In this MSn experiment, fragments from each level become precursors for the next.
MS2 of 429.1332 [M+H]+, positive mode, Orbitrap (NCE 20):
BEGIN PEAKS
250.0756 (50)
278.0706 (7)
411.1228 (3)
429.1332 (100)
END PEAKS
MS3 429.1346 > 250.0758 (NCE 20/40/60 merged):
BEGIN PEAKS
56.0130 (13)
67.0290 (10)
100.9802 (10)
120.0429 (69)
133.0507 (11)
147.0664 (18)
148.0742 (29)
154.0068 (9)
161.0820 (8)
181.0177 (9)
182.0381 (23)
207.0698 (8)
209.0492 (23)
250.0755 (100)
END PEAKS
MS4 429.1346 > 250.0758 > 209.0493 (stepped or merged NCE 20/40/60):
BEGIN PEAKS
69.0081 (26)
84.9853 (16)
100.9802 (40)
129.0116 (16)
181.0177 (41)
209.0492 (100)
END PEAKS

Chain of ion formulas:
C19H21N6O4S+ -(C9H9NO3)-> C10H12N5OS+ -(C2H3N)-> C8H9N4OS+
Question: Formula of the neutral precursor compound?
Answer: C19H20N6O4S
Question: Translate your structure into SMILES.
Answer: O1CCOc2cc(NC(=O)Cn3nc4c(N5CCSCC5)nccn4c3=O)ccc21
